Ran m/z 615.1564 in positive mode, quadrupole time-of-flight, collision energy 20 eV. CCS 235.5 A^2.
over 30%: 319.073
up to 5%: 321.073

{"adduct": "[2M+Na]+", "formula": "C13H16N2O4S"}
